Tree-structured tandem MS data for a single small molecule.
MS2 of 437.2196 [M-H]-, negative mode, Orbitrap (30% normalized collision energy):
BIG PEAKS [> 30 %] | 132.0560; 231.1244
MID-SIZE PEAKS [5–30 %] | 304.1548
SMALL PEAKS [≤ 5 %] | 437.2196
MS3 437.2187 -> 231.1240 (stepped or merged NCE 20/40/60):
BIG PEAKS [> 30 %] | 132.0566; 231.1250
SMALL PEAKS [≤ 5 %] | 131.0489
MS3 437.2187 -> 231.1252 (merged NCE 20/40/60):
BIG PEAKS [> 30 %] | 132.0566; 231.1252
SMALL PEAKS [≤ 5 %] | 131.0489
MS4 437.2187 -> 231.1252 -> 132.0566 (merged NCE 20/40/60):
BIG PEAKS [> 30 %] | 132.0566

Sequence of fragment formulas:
C24H29N4O4- -(C12H14O3)-> C12H15N4O- -(C5H9NO)-> C7H6N3-
Question: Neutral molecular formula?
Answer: C24H30N4O4
Question: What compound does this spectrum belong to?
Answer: N-(1H-1,3-BENZODIAZOL-2-YL)-2-[2-(3,4-DIETHOXYPHENYL)ACETAMIDO]PENTANAMIDE
Question: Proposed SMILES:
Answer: CCCC(NC(=O)Cc1ccc(OCC)c(OCC)c1)C(=O)Nc1nc2ccccc2[nH]1
